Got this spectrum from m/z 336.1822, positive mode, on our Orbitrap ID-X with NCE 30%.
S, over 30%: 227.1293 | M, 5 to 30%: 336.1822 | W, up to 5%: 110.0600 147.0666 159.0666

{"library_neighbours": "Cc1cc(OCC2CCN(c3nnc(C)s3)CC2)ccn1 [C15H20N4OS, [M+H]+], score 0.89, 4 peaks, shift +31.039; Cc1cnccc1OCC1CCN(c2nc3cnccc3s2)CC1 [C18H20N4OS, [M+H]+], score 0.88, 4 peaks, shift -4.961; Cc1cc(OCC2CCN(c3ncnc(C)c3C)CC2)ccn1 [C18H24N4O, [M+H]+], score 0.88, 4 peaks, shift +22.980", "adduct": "[M+H]+", "candidate_formulas": "C19H21N5O (+0.9 ppm), C16H22FN5O2 (-2.5 ppm), C8H24ClF2N9O (-3.3 ppm); 14 CHNOPSFCl formulas within 5 ppm", "formula": "C19H21N5O", "smiles": "Cc1cc(OCC2CCN(c3ncnc4ncccc34)CC2)ccn1"}
